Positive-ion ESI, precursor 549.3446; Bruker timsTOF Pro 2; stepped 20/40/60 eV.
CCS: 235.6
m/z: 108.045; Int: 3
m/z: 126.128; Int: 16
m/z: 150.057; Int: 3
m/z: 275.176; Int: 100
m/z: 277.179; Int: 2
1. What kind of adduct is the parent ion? [2M+H]+
2. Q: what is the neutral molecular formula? C16H22N2O2
3. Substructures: amide, pyridine, piperidine
4. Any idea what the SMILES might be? O=C(CCc1ccc(=O)[nH]c1)N1CCCC(C2CC2)C1
5. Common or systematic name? 5-[3-(3-cyclopropylpiperidin-1-yl)-3-oxopropyl]-1,2-dihydropyridin-2-one
